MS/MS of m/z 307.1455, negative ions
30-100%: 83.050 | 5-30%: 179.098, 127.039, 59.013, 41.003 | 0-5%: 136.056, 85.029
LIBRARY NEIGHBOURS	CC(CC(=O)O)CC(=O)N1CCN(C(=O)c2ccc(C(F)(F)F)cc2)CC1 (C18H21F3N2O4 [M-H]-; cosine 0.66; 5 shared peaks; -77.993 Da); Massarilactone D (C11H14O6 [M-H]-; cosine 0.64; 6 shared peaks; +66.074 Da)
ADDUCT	[M-H]-
NEUTRAL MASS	308.1536
CANDIDATE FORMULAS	C19H20N2O2 (+1.0 ppm), C14H23F3N2S (-2.0 ppm), C16H21FN2O3 (-2.7 ppm); 15 CHNOPSFCl formulas within 5 ppm
FORMULA	C16H21FN2O3
DIAGNOSTIC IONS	59.013 = acetate or sugar cross-ring ion
GROUPS	carboxylic acid; amide; aniline nitrogen; benzene ring; piperazine; aryl fluoride
SMILES	CC(CC(=O)O)CC(=O)N1CCN(c2ccc(F)cc2)CC1
NAME	5-[4-(4-fluorophenyl)piperazin-1-yl]-3-methyl-5-oxopentanoic acid
INSTRUMENT	Orbitrap ID-X
COLLISION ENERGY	45% (normalized)
